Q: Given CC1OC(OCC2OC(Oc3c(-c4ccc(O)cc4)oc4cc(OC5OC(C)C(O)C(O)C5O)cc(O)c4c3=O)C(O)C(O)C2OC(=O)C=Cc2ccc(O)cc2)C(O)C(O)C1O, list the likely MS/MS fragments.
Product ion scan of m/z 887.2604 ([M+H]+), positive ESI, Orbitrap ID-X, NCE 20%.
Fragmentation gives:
287.055:100 433.113:60[C21H21O10+] 147.044:57[C9H7O2+] 309.097:14 85.028:7[C4H5O2+] 165.055:6[C9H9O3+] 129.054:5[C6H9O3+] 291.087:4 71.049:3[C4H7O+] 293.103:2
